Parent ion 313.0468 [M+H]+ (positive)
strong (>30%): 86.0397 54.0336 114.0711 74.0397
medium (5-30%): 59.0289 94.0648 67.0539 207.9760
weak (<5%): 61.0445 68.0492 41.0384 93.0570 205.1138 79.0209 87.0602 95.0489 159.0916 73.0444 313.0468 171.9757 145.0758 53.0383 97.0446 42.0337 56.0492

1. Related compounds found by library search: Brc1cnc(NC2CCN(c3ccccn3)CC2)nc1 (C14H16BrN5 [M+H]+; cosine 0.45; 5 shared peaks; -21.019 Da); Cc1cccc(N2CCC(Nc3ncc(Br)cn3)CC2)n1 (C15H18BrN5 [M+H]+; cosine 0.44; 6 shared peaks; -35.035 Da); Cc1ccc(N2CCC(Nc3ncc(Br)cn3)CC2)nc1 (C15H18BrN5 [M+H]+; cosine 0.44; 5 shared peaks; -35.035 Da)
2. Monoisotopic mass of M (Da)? 312.0386
3. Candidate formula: C12H14BrFN4
4. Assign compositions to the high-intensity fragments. 74.0397 C3H5FN+; 59.0289 C3H4F+; 54.0336 C3H4N+
5. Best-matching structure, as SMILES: FCCCNCc1cn(-c2ccccc2Br)nn1
6. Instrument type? Orbitrap ID-X
7. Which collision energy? NCE 30%
